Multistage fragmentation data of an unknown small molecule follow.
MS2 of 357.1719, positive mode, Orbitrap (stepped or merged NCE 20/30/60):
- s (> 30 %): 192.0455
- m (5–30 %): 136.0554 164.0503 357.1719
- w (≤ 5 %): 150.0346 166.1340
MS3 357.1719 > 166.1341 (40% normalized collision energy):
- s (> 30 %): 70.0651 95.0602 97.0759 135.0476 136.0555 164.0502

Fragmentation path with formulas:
C19H22FN4O2+ -(C10H6FNO2)-> C9H16N3+
1. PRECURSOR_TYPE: [M+H]+
2. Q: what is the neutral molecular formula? C19H21FN4O2
3. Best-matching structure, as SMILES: Cn1nccc1C1CCCN(C(=O)c2cc3c(cc2F)NC(=O)CC3)C1
